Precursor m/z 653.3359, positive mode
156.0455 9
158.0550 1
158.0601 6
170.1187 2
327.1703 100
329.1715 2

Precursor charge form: [2M+H]+. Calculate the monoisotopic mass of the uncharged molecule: 326.1630. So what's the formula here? C19H22N2O3. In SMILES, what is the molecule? CC(C)(C(=O)O)C1CCCN(C(=O)c2cccc3cnccc23)C1. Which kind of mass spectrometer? Bruker timsTOF Pro 2. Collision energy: 60 eV. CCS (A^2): 256.4.
